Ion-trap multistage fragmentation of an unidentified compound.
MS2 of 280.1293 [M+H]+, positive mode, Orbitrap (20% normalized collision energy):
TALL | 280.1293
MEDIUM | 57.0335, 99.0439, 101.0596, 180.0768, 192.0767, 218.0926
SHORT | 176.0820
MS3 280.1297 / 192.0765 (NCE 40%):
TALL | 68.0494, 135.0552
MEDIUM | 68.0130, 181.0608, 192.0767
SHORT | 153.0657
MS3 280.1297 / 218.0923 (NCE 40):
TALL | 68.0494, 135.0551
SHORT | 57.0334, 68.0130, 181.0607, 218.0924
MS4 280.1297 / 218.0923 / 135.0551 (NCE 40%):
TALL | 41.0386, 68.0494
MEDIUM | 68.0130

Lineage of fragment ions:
C13H18N3O4+, minus C4H8O2 gives C9H10N3O2+
C13H18N3O4+, minus C2H6O2 gives C11H12N3O2+, minus C4H5NO gives C7H7N2O+
1. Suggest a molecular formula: C13H17N3O4
2. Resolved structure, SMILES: O=C(NCC1COCCO1)c1cc(=O)[nH]c(C2CC2)n1
